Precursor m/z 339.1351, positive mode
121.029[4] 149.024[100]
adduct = [M+H]+
formula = C19H18N2O4
smiles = CN(C(=O)c1cccc2c1OCO2)C1CCN(c2ccccc2)C1=O
instrument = Bruker timsTOF Pro 2
collision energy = 40 eV
ccs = 180.2
